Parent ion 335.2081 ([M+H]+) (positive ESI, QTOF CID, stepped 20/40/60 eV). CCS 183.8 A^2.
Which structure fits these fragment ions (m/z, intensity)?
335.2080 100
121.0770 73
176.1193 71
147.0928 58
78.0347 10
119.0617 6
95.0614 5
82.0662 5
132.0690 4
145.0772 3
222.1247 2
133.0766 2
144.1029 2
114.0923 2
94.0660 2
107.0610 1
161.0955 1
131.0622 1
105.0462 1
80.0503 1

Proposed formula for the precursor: C17H27N4O3+
Neutral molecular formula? C17H26N4O3
DBE: 7
Annotated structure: O=C(CN1CCN(c2ccccn2)CC1)N1CC(OC)CC1CO
